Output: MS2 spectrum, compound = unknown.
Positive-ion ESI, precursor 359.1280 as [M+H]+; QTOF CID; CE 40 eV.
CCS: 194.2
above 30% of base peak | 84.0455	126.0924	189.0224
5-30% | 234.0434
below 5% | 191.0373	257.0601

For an [M+H]+ ion, the uncharged species has mass 359.1280 - 1.0073 = 358.1207 Da.
96 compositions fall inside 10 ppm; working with C18H19ClN4O2 (+3.0 ppm; RDBE 11).
Consistent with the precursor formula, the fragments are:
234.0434 C11H9ClN3O+, loss of C7H11NO
189.0224 C10H6ClN2+, loss of C8H14N2O2
126.0924 C7H12NO+, loss of C11H8ClN3O
84.0455 C4H6NO+, loss of C14H14ClN3O
Matched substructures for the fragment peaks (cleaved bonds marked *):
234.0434 *NC(=O)c1ccnc(-c2ccc(Cl)cc2)n1
189.0224 *c1ccnc(-c2ccc(Cl)cc2)n1
126.0924 *C1CC(=O)N(C(C)C)C1
The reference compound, CC(C)N1CC(NC(=O)c2ccnc(-c3ccc(Cl)cc3)n2)CC1=O, has the formula C18H19ClN4O2.
